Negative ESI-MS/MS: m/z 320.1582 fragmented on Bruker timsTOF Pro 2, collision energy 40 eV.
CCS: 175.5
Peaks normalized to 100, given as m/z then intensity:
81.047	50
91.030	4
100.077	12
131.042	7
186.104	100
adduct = [M-H]-
formula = C17H21F2N3O
fragments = 186.104 C11H12N3-, 131.042 C5H5F2N2-, 100.077 C5H10NO-
rdbe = 8
smiles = CCCCC(=O)NC(Cc1nccn1C(F)F)c1ccccc1
